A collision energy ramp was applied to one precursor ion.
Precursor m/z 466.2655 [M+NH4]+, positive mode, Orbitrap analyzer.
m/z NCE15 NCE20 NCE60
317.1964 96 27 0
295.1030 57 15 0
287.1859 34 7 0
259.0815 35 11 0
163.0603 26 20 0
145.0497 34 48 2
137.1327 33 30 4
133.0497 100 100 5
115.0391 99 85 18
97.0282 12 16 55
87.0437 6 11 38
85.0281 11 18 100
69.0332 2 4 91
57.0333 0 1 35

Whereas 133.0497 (C5H9O4+) is the most intense fragment under gentle conditions, 85.0281 (C4H5O2+) prevails under harsh ones.
Fragments: 317.1964 C16H29O6+, 295.1030 C11H19O9+, 287.1859 C15H27O5+, 259.0815 C11H15O7+, 163.0603 C6H11O5+, 145.0497 C6H9O4+, 137.1327 C10H17+, 133.0497 C5H9O4+
Formula: C21H36O10
Smiles: CC1(C)C2CCC(COC3OC(COC4OCC(O)(CO)C4O)C(O)C(O)C3O)C1C2
